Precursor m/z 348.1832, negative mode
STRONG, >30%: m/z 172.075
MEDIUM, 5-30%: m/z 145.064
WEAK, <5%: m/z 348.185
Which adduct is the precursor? [M-H]-
Formula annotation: C20H23N5O
Inferred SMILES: Cc1nc(-c2cccc(NCc3ccccc3N3CCOCC3)c2)n[nH]1
Chemical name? 3-(5-methyl-1H-1,2,4-triazol-3-yl)-N-{[2-(morpholin-4-yl)phenyl]methyl}aniline
Instrument: Bruker timsTOF Pro 2
Collision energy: 40 eV
CCS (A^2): 187.9
